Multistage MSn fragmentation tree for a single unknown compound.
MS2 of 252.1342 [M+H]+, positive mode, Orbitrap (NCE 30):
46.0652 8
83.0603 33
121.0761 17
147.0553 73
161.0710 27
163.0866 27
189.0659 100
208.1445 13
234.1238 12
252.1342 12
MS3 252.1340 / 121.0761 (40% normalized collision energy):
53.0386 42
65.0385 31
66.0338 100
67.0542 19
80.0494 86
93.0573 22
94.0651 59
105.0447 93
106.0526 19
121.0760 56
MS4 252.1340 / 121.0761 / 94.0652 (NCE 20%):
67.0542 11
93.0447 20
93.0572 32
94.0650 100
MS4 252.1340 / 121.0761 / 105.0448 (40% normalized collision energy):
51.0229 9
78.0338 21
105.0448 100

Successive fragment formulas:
C12H18N3O3+, minus C5H9NO3 gives C7H9N2+, minus CHN gives C6H8N+
C12H18N3O3+, minus C5H9NO3 gives C7H9N2+, minus CH4 gives C6H5N2+
formula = C12H17N3O3
smiles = O=C1CCC(C(=O)O)C(c2ccnn2C)N1CC
name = rac-(2R,3R)-1-ethyl-2-(1-methyl-1H-pyrazol-5-yl)-6-oxopiperidine-3-carboxylic acid
